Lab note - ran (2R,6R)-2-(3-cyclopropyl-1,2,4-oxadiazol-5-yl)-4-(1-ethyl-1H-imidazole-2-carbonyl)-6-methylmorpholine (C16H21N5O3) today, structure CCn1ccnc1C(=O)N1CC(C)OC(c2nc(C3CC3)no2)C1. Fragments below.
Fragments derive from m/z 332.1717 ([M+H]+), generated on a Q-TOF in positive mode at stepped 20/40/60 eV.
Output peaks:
mz,intensity
332.172,78
248.104,6
222.124,17
194.093,4
192.113,6
180.114,11
141.066,3
123.056,100
97.077,4
95.061,3
95.024,22
68.014,3
